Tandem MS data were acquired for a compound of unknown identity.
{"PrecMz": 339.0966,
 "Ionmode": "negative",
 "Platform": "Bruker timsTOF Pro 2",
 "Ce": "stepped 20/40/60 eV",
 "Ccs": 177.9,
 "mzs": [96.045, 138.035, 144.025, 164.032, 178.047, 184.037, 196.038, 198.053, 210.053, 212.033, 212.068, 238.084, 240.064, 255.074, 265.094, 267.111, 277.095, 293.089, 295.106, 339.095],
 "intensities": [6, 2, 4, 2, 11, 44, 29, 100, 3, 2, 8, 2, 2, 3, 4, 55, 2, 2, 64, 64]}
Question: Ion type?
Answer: [M-H]-
Question: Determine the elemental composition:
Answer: C16H15F3N2O3
Question: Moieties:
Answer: carboxylic acid, amide, benzene ring, indole, trifluoromethyl
Question: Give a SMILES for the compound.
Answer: Cn1c(C(=O)N(CC(=O)O)C2CC2)cc2cc(C(F)(F)F)ccc21
